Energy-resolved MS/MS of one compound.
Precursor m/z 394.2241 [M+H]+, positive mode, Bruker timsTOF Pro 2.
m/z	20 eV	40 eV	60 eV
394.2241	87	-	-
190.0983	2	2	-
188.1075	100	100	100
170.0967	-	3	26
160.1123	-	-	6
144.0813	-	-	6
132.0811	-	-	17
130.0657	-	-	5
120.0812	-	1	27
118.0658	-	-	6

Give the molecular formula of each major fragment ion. 188.1075 C12H14NO+, 170.0967 C12H12N+, 132.0811 C9H10N+, 120.0812 C8H10N+
Anyone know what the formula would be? C22H27N5O2
In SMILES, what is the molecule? CC(NC(=O)C1CCN(c2cnccn2)CC1)c1ccc(N2CCCC2=O)cc1
